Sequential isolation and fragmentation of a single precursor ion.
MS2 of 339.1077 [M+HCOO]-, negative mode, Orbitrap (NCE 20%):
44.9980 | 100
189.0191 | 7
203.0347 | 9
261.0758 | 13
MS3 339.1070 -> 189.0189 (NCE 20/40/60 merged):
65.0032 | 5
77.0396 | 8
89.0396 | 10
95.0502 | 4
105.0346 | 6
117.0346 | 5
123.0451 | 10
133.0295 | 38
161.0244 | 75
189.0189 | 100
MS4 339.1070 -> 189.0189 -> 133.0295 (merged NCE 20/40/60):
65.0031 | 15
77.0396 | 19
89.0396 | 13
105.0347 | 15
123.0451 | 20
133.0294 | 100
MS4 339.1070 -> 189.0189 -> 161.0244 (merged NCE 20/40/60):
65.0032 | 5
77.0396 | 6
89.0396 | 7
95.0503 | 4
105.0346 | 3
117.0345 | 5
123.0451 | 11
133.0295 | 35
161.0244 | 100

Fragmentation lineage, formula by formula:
C16H19O8- -(C6H14O4)-> C10H5O4- -(C2O2)-> C8H5O2-
C16H19O8- -(C6H14O4)-> C10H5O4- -(CO)-> C9H5O3-
Q: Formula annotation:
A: C15H18O6
Q: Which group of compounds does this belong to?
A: Phenylpropanoids and polyketides / Coumarins and derivatives
Q: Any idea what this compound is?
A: Angelitriol
Q: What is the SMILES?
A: COc1cc2oc(=O)ccc2cc1C(O)C(O)C(C)(C)O
